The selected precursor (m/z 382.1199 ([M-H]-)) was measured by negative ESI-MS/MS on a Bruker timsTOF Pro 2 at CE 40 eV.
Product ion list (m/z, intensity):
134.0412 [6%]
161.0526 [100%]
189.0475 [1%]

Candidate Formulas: C20H18FN3O4 (-2.5 ppm), C22H22ClNO3 (-4.3 ppm), C11H21N5O10 (-4.3 ppm), C14H26Cl2F3NO3 (+7.8 ppm), C18H23ClFN3OS (+9.8 ppm); 119 CHNOPSFCl formulas within 10 ppm
Formula: C20H18FN3O4
Rdbe: 13
Smiles: O=C(Nc1cnc2c(F)cccc2c1)C(=O)NC(CO)Cc1ccc(O)cc1
